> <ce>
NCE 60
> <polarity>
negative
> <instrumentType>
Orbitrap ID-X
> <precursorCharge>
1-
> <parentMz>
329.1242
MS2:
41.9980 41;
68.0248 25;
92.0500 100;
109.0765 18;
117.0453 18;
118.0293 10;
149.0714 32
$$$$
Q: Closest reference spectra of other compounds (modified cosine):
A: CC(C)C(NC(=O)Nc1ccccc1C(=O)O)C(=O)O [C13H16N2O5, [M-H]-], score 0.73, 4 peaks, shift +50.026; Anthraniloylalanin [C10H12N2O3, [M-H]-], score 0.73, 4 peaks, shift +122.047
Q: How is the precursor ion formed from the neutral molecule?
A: [M-H]-
Q: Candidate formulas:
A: C15H21F2N2O2P (+1.8 ppm), C14H20F2N4OS (-3.4 ppm), C16H18N4O4 (-4.0 ppm), C8H20ClFN8O3 (-4.9 ppm); 29 CHNOPSFCl formulas within 5 ppm
Q: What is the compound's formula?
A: C16H18N4O4
Q: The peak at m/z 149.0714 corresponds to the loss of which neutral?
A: C8H8N2O3
Q: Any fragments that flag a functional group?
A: 41.9980 = cyanate
Q: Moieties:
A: carboxylic acid, amide, benzene ring, pyrazole
Q: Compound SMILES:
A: Cc1nn(C)c(C)c1C(=O)Nc1ccc(C(=O)NCC(=O)O)cc1
